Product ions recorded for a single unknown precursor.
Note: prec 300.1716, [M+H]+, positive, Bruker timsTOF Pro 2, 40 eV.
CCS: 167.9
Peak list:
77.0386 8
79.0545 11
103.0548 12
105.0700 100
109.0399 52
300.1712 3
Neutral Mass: 299.1634
Precursor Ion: C17H22N3O2+
Fragments: 109.0399 C5H5N2O+, 105.0700 C8H9+, 103.0548 C8H7+
Diagnostic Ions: 77.0386 = phenyl
Formula: C17H21N3O2
Rdbe: 9
Groups: amide; benzene ring; pyrazole
Smiles: Cn1cc(C(=O)N(CCc2ccccc2)C2CCOC2)cn1
Name: 1-methyl-N-(oxolan-3-yl)-N-(2-phenylethyl)-1H-pyrazole-4-carboxamide
